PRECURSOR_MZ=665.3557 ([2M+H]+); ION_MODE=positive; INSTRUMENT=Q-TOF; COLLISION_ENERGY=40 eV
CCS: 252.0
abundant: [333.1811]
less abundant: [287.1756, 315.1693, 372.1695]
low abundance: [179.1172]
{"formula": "C18H24N2O4", "smiles": "CC(C)NC(=O)c1ccc(NC(=O)CC2(C(=O)O)CCCC2)cc1", "name": "1-[({4-[(propan-2-yl)carbamoyl]phenyl}carbamoyl)methyl]cyclopentane-1-carboxylic acid"}
